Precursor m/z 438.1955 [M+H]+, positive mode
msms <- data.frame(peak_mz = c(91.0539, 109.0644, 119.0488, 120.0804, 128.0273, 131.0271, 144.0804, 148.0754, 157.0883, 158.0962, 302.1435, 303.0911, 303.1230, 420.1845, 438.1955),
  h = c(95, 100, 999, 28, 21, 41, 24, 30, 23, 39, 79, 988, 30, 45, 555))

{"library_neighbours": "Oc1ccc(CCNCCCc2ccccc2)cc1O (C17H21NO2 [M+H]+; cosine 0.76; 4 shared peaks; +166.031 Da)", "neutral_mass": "437.1885", "candidate_formulas": "C21H29FN3O4P (+0.6 ppm), C23H27N5O2S (-0.7 ppm), C20H25F6N3O (-4.5 ppm); 76 CHNOPSFCl formulas within 5 ppm", "formula": "C23H27N5O2S", "fragments": "420.1845 C23H26N5OS+, 303.0911 C14H15N4O2S+, 302.1435 C15H20N5S+, 119.0488 C8H7O+, 91.0539 C7H7+", "neutral_losses": "H2O (water) to 420.1845", "diagnostic_ions": "91.0539 = benzyl/tropylium", "smiles": "CCc1cccc(C)c1NC(=O)CSc1nnc(CNC(=O)c2cccc(C)c2)n1C", "instrument": "Orbitrap ID-X", "collision_energy": "merged NCE 20/30/60"}
